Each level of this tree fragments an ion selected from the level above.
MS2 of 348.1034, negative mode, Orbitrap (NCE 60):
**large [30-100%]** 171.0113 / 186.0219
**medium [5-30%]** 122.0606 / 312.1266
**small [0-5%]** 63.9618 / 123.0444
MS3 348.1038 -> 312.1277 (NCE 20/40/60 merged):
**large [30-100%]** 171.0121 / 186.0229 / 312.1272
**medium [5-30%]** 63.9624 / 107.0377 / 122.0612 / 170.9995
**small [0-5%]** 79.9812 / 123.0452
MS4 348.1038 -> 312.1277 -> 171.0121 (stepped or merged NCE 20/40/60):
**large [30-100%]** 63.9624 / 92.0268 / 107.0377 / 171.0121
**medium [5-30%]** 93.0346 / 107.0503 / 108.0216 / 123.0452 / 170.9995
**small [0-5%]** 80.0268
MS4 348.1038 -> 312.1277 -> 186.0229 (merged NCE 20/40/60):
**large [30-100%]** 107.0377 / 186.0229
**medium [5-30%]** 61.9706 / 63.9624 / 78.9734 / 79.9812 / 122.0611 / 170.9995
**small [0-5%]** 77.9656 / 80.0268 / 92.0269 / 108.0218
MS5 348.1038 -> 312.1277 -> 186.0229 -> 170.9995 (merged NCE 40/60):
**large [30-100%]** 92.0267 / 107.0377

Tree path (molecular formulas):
C15H23ClNO4S- -(ClH)-> C15H22NO4S- -(C8H15NO)-> C7H7O3S-
C15H23ClNO4S- -(ClH)-> C15H22NO4S- -(C8H14O)-> C7H8NO3S- -(CH3)-> C6H5NO3S-
{"adduct": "[M+Cl]-", "formula": "C15H23NO4S", "smiles": "COc1cccc(S(=O)(=O)NCC(O)C2CCCCC2)c1"}
